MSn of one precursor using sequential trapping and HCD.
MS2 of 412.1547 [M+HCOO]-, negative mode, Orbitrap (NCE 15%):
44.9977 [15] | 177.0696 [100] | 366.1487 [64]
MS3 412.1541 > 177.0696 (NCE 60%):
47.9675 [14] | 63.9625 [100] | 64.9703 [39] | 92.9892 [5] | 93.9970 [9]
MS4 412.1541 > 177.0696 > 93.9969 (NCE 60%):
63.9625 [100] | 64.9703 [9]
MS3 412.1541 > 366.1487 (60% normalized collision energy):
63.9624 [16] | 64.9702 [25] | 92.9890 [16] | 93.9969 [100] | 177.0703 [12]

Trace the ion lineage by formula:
C18H26N3O6S- -(C12H13NO4)-> C6H13N2O2S- -(C5H9N)-> CH4NO2S-
C18H26N3O6S- -(CH2O2)-> C17H24N3O4S-
Formula: C17H25N3O4S
Smiles: c12cccc(C)c1OCC(NC(=O)N1CCC(S(=O)(=O)NC)CC1)C2
